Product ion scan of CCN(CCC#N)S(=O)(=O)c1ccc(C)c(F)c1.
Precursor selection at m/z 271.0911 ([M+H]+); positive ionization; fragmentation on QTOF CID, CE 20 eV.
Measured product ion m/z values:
271.0918 / 0.05 "C12H16FN2O2S+"
230.0649 / 0.06 "C10H13FNO2S+"
202.0344 / 0.02 "C8H9FNO2S+"
173.0075 / 1.00 "C7H6FO2S+"
137.0518 / 0.16
127.0559 / 0.03
109.0458 / 0.93 "C7H6F+"
97.0771 / 0.04 "C5H9N2+"
CCS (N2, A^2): 154.4
